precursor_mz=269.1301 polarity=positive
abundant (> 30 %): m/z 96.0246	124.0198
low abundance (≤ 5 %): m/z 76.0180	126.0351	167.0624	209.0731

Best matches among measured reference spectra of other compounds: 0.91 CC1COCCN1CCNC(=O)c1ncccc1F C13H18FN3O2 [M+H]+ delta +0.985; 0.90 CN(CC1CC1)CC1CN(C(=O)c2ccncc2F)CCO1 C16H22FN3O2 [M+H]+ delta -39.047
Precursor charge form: [M+H]+
Mass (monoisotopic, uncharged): 268.1223
Molecular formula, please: C13H17FN2O3
Proposed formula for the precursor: C13H18FN2O3+
Assigned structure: O(C)CCC1COCCN1C(=O)c1cncc(F)c1
Instrument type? Bruker timsTOF Pro 2
Collision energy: 40 eV
CCS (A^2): 159.7
